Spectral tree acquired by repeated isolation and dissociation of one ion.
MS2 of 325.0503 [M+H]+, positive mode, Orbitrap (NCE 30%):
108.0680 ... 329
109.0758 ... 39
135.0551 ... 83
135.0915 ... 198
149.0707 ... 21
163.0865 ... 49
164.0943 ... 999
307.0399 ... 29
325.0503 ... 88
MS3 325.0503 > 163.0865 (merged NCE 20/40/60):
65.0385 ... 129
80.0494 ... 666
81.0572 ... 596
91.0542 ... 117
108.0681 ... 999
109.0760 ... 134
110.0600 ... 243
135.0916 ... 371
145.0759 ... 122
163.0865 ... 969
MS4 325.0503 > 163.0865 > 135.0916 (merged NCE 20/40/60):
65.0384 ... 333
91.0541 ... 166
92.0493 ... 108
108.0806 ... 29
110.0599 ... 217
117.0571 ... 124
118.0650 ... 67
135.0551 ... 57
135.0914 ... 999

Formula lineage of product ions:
C15H15Cl2N2O2+ -(C6H4Cl2O)-> C9H11N2O+ -(CO)-> C8H11N2+
Question: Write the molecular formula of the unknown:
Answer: C15H14Cl2N2O2
Question: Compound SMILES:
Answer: Cc1ccnc(NC(=O)C(C)Oc2ccc(Cl)cc2Cl)c1
